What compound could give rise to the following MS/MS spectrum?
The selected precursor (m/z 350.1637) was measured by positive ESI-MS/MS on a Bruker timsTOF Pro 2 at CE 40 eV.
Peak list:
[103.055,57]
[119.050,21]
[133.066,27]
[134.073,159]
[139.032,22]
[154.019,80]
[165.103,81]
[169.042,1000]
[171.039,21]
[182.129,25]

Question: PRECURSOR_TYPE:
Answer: [M+H]+
Question: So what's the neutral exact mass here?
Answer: 349.1557
Question: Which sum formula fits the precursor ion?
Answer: C18H25ClN3O2+
Question: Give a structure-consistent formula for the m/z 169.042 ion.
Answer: C9H10ClO+
Question: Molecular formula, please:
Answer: C18H24ClN3O2
Question: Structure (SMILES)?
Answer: COc1ccc(C(C)NC2CCC(Cc3nnc(C)o3)C2)cc1Cl
